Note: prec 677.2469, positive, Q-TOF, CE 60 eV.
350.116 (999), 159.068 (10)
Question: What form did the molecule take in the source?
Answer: [2M+Na]+
Question: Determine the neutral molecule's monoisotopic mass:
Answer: 327.1282
Question: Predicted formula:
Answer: C16H19F2NO4
Question: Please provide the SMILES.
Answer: O(CC(=O)NC(C(=O)OC)c1cc(F)ccc1F)C1CCCC1
Question: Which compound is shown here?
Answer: methyl 2-[2-(cyclopentyloxy)acetamido]-2-(2,5-difluorophenyl)acetate
